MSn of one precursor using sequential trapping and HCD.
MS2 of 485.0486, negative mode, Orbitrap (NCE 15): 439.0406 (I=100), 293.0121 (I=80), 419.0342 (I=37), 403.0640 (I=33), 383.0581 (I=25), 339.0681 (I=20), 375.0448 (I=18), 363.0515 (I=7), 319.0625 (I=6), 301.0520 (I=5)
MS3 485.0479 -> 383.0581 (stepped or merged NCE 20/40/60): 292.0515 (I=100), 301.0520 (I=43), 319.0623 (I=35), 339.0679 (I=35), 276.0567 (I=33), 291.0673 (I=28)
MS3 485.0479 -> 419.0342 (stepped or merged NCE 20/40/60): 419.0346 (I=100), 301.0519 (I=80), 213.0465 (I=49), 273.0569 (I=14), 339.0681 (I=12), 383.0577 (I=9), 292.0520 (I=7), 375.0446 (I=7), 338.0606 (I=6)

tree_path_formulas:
C19H13ClF3N4O6- -(CH4ClFO2)-> C18H9F2N4O4-
C19H13ClF3N4O6- -(CH3FO2)-> C18H10ClF2N4O4-
adduct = [M+HCOO]-
formula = C18H12ClF3N4O4
class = Organoheterocyclic compounds > Quinolines and derivatives > Quinoline carboxylic acids
smiles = Nc1nc(-n2cc(C(=O)O)c(=O)c3cc(F)c(N4CC(O)C4)c(Cl)c32)c(F)cc1F
name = Delafloxacin
